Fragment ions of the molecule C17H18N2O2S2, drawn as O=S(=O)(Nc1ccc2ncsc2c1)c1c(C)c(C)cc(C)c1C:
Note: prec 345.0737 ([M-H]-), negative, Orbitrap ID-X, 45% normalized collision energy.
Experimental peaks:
strong [above 30% of base peak]	148.0092 [C7H4N2S-]
medium [5-30%]	149.0170 [C7H5N2S-] 211.9711 [C7H4N2O2S2-] 281.1108 345.0728 [C17H17N2O2S2-]
weak [below 5%]	149.0964 191.0388
